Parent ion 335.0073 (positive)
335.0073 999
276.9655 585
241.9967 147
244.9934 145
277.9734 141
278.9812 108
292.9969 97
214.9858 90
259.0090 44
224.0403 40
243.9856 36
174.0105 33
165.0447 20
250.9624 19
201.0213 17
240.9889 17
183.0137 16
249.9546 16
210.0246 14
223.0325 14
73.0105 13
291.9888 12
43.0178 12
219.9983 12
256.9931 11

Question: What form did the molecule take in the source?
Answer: [M+H]+
Question: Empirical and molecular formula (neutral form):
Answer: C15H11ClN2OS2
Question: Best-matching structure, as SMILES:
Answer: c1(-c2ccc(Cl)cc2)csc2ncnc(SCC(C)=O)c12
Question: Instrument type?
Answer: Orbitrap ID-X, MSn scans merged into one pseudo-MS2
Question: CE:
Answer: merged NCE 20/40/45/60
